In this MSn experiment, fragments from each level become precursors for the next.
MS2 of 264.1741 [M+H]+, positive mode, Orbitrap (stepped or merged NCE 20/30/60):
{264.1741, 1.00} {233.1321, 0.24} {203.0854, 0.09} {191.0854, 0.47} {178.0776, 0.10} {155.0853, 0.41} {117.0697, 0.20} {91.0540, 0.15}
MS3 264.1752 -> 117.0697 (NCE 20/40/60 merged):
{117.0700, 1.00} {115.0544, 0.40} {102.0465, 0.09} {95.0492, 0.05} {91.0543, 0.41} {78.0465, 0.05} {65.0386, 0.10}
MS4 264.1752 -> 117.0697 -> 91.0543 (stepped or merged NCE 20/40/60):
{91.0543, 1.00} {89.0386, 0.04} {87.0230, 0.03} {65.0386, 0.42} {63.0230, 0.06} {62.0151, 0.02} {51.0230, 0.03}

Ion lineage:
C19H22N+ -(C10H13N)-> C9H9+ -(C2H2)-> C7H7+
formula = C19H21N
class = Benzenoids / Dibenzocycloheptenes
smiles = c12ccccc1C=Cc1ccccc1C2CCCNC
name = protriptyline
